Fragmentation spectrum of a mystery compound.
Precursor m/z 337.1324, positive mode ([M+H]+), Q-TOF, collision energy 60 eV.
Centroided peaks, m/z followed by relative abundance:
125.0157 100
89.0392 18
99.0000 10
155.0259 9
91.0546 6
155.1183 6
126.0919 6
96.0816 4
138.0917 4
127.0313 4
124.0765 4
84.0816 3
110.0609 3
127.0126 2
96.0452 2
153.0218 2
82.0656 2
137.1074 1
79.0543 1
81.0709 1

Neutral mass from [M+H]+: 337.1324 - 1.0073 = 336.1251 Da.
The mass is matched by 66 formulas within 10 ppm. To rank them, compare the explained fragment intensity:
C9H21N8O2PS +1.6 ppm, 100%
C10H15F3N8O2 -5.6 ppm, 100%
C11H22ClN6O2P +6.2 ppm, 100%
C17H21ClN2O3 +3.1 ppm, 99%
C16H21N2O4P +3.7 ppm, 99%
The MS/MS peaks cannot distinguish C17H21ClN2O3 from C10H15F3N8O2. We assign C17H21ClN2O3 (+3.1 ppm error, RDBE 8).
Major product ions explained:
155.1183 C8H15N2O+, loss of C9H7ClO2
155.0259 C8H8ClO+, loss of C9H14N2O2
126.0919 C7H12NO+, loss of C10H10ClNO2
125.0157 C7H6Cl+, loss of C10H16N2O3; chlorobenzyl
99.0000 C5H4Cl+, loss of C12H18N2O3
91.0546 C7H7+, loss of C10H15ClN2O3; benzyl/tropylium
89.0392 C7H5+, loss of C10H17ClN2O3
Substructures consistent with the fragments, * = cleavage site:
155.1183 *N1CCCC2C(=O)N(C)CC21
155.0259 *Cc1cc(Cl)ccc1OC
126.0919 *CCC1C(=O)N(C)CC1*
125.0157 *Cc1cc(Cl)ccc1*
Annotated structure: (4aR,7aS)-1-[2-(5-chloro-2-methoxyphenyl)acetyl]-6-methyl-octahydro-1H-pyrrolo[3,4-b]pyridin-5-one (C17H21ClN2O3), COc1ccc(Cl)cc1CC(=O)N1CCCC2C(=O)N(C)CC21
